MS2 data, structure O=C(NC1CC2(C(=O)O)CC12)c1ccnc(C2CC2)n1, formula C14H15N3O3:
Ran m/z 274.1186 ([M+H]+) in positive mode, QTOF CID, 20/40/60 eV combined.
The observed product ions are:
mz,intensity
65.039,9
92.050,15
93.034,23
118.053,7
118.065,6
119.061,100
121.076,21
135.092,6
146.068,8
147.092,16
164.081,43
174.066,8
174.103,6
185.109,14
207.077,30
219.113,9
228.114,13
246.124,49
256.108,16
274.119,52
Collision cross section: 170.2
